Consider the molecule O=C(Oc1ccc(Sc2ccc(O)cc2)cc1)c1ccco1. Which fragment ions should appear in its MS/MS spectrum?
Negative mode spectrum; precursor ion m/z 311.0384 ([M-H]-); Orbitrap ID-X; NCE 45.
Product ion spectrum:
|#|mass|height|
|:-:|:-:|:-:|
|1|123.9981|100|
|2|175.0214|2|
|3|184.0522|7|
|4|188.0291|2|
|5|215.0167|4|
|6|216.0243|34|
|7|217.0320|2|
